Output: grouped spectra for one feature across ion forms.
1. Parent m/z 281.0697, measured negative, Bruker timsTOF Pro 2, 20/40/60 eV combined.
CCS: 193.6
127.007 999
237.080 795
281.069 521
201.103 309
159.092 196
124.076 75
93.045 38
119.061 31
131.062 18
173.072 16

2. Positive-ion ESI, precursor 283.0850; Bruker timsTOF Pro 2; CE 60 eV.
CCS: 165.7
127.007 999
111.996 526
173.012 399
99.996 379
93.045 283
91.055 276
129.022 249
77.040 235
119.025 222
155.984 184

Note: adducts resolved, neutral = 282.0770 from 281.0697 as [M-H]-, 282.0777 from 283.0850 as [M+H]+.
{"formula": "C13H15ClN2O3", "fragments": "from the [M-H]- precursor, 237.080 C12H14ClN2O-, 201.103 C12H13N2O-, 159.092 C10H11N2-, 127.007 C5H4ClN2-, 124.076 C7H10NO-", "smiles": "O=C(O)c1cnc(NC2CC(O)C23CCC3)c(Cl)c1"}
